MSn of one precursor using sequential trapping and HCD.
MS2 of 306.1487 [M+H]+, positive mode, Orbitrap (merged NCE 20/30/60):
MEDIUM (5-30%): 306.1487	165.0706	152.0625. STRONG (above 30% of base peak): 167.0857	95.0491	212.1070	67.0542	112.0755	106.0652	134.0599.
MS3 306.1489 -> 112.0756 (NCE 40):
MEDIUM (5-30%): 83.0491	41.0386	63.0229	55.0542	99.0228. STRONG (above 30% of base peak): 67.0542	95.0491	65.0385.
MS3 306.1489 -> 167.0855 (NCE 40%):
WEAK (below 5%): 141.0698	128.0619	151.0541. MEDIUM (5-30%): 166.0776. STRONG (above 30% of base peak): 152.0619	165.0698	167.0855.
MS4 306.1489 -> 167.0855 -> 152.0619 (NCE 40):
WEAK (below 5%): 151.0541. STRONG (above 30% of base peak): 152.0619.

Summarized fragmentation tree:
C20H20NO2+ -(C14H10O)-> C6H10NO+
C20H20NO2+ -(C7H9NO2)-> C13H11+ -(CH3)-> C12H8+
Empirical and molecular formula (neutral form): C20H19NO2
Structure, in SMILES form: O=C(NCCc1ccoc1)C(c1ccccc1)c1ccccc1
